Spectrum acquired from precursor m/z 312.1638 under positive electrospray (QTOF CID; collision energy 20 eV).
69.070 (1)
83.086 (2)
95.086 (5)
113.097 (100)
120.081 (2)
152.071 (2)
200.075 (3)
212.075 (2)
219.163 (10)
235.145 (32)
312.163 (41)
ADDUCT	[M+H]+
NEUTRAL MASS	311.1555
FORMULA	C16H25NO3S
SMILES	O=S(=O)(CC)c1ccc(N(C)CCC2CCOCC2)cc1
